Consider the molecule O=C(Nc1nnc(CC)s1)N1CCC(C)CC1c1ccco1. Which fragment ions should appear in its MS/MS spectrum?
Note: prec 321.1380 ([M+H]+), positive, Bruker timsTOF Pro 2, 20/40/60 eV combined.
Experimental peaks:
BIG PEAKS (>30%): 81.034 130.044 156.023 166.123 192.103 321.139
MID-SIZE PEAKS (5-30%): 84.081 149.097
Collision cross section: 176.7
